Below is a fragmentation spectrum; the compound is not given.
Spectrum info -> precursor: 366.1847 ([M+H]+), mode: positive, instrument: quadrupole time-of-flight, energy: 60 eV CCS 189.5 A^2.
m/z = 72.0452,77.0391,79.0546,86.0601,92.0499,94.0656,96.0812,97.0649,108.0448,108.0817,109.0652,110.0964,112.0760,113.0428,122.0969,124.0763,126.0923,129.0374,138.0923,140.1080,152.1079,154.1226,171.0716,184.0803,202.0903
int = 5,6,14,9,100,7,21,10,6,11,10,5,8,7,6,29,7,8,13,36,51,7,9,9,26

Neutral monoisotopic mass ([M+H]+): 366.1847 - 1.0073 = 365.1774 Da
Formula: C18H27N3O3S, +0.3 ppm, RDBE 7 (one of 52 candidates at 10 ppm).
Diagnostic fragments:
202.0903 C9H16NO2S+, loss of C9H12N2O
152.1079 C9H14NO+, loss of C9H14N2O2S
140.1080 C8H14NO+, loss of C10H14N2O2S
124.0763 C7H10NO+, loss of C11H18N2O2S
96.0812 C6H10N+, loss of C12H18N2O3S
92.0499 C6H6N+, loss of C12H22N2O3S
79.0546 C6H7+, loss of C12H21N3O3S
The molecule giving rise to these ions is CCNC(=O)CN1CCOC2(CCS(=O)(=Nc3ccccc3)CC2)C1 (C18H27N3O3S).
